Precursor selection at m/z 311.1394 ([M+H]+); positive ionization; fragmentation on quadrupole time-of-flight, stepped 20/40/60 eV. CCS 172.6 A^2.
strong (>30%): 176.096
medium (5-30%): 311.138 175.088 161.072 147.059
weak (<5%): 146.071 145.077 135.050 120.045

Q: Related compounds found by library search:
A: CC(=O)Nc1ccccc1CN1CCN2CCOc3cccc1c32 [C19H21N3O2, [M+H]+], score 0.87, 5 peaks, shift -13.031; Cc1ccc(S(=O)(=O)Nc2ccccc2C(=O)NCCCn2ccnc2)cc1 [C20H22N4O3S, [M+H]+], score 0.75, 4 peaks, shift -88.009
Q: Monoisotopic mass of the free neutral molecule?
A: 310.1317
Q: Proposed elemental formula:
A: C18H18N2O3
Q: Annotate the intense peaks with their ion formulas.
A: 176.096 C10H12N2O+; 175.088 C10H11N2O+; 161.072 C9H9N2O+
Q: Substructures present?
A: carboxylic acid, aniline nitrogen, benzene ring
Q: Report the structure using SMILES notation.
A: N12CCOc3cccc(c31)N(Cc1cccc(C(=O)O)c1)CC2
Q: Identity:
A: 3-({4-oxa-1,10-diazatricyclo[7.3.1.0,5,13]trideca-5,7,9(13)-trien-10-yl}methyl)benzoic acid
